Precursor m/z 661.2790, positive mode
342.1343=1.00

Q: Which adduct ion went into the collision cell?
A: [2M+Na]+
Q: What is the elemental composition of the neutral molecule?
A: C15H18FN5O2
Q: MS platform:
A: Bruker timsTOF Pro 2
Q: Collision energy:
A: 20 eV
Q: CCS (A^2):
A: 258.4
